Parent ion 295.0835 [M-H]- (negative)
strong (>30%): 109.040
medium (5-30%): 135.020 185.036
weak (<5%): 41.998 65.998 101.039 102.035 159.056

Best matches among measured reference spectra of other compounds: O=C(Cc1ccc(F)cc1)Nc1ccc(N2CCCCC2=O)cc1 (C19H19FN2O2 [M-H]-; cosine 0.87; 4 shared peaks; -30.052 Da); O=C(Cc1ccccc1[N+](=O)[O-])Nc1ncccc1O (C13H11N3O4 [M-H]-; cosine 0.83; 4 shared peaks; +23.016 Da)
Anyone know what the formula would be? C15H12N4O3
Parent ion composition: C15H11N4O3-
Which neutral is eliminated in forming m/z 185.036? C5H6N2O
Class-specific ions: 41.998 = cyanate
Which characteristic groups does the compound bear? amide, benzene ring, pyridine
Structure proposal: O=C(Cc1n[nH]c(=O)c2ccccc12)Nc1ccc[nH]c1=O
Instrument: Orbitrap ID-X
Energy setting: NCE 60%
